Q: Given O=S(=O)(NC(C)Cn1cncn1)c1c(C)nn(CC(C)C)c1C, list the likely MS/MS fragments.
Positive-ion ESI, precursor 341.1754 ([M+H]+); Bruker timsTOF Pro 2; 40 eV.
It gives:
mz <- c(70.040, 95.060, 97.076, 98.096, 109.076, 111.056, 151.124, 153.139, 159.023, 161.020, 167.119, 215.086, 217.084)
intensity <- c(3, 4, 3, 7, 3, 5, 16, 2, 73, 5, 7, 100, 8)
assignment <- c("C2H4N3+", "C5H7N2+", "C5H9N2+", NA, "C6H9N2+", NA, "C9H15N2+", "C9H17N2+", NA, NA, NA, "C9H15N2O2S+", NA)
